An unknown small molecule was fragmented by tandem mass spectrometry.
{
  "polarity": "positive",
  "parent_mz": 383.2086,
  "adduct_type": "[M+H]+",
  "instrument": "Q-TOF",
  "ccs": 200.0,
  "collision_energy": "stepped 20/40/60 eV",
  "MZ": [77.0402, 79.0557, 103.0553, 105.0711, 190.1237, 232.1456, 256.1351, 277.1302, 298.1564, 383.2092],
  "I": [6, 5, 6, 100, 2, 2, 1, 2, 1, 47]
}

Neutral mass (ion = [M+H]+): 383.2086 - 1.0073 = 382.2013 Da.
Elemental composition C21H26N4O3 (+2.2 ppm, RDBE 11), picked from 62 formulas within 10 ppm.
Fragment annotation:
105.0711 C8H9+, loss of C13H18N4O3
103.0553 C8H7+, loss of C13H20N4O3
79.0557 C6H7+, loss of C15H20N4O3
77.0402 C6H5+, loss of C15H22N4O3; phenyl
Structural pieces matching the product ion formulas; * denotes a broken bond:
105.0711 *Cc1ccccc1C
103.0553 *Cc1ccccc1C
79.0557 *c1ccccc1*
77.0402 *c1ccccc1*
The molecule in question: 2-{5-[1-(3,5-dimethyl-1,2-oxazol-4-yl)ethyl]-1,2,4-oxadiazol-3-yl}-4-[(2-methylphenyl)methyl]morpholine (C21H26N4O3), SMILES Cc1ccccc1CN1CCOC(c2noc(C(C)c3c(C)noc3C)n2)C1.
